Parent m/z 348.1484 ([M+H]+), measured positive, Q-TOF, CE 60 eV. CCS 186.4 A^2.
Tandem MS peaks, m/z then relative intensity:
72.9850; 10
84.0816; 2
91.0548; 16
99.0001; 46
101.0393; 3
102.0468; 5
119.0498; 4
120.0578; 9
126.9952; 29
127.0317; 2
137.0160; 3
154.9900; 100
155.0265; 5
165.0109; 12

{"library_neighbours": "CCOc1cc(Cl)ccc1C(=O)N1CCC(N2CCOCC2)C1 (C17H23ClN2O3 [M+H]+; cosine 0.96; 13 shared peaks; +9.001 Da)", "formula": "C18H22ClN3O2", "diagnostic_ions": "84.0816 = tetrahydropyridinium (piperidine type)", "rdbe": "9", "smiles": "C1CC(c2cnn(C)c2)CCN1C(=O)c1ccc(Cl)cc1OCC"}
